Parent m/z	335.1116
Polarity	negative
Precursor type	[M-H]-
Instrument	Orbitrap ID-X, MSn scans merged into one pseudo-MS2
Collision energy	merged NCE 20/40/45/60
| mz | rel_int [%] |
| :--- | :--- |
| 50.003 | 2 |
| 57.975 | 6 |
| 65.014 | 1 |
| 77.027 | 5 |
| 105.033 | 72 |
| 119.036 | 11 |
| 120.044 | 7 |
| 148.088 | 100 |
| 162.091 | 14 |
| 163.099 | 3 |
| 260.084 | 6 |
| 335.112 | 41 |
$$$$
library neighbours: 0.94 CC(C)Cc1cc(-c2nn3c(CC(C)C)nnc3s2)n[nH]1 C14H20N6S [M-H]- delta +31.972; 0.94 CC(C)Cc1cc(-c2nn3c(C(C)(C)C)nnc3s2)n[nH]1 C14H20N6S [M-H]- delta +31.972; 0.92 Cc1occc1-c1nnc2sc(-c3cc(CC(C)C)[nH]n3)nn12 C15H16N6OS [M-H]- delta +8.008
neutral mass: 336.1191
candidate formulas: C14H20N6S2 (-0.6 ppm), C10H17FN6O6 (-1.4 ppm), C18H19ClF2N2 (-4.8 ppm); 34 CHNOPSFCl formulas within 5 ppm
formula: C14H20N6S2
precursor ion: C14H19N6S2-
smiles: CC(C)Cc1cc(-c2nn3c(CSC(C)C)nnc3s2)n[nH]1
